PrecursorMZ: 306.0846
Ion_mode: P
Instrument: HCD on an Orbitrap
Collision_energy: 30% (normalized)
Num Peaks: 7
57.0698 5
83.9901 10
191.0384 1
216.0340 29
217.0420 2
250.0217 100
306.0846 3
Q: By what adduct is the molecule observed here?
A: [M+H]+
Q: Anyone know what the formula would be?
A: C13H15N5S2
Q: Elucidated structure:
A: CC(C)(C)SCc1nnc2sc(-c3cccnc3)nn12
